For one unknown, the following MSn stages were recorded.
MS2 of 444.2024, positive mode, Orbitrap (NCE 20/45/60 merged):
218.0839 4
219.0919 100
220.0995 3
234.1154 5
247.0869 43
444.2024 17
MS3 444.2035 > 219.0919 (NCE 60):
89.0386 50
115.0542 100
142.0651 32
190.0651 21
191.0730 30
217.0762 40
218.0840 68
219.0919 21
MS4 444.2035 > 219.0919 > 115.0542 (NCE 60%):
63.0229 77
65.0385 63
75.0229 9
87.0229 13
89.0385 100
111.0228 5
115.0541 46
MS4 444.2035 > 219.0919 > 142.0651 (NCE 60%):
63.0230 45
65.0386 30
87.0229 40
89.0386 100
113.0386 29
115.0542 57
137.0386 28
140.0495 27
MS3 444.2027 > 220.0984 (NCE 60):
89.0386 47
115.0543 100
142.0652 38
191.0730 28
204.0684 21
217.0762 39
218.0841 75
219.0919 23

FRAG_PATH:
C25H26N5O3+ -(C10H15N3O3)-> C15H11N2+ -(C5H3N)-> C10H8N+
1. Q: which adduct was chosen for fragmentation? [M+H]+
2. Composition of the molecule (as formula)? C25H25N5O3
3. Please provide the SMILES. Cc1ccc2nc(-c3cccnc3)cc(C(=O)N3CCCC3CC3(C)NC(=O)NC3=O)c2c1
